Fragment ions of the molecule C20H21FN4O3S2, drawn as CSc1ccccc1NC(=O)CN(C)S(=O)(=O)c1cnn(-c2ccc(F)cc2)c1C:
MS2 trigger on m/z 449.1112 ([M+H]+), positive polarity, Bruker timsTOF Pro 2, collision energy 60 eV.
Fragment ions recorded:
75.023:3[C6H3+] 95.029:66[C6H4F+] 109.011:4[C6H5S+] 122.040:100 123.037:33 124.056:11 150.037:5[C8H8NS+] 175.067:23[C10H8FN2+] 239.029:6[C10H8FN2O2S+]
Collision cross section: 198.5
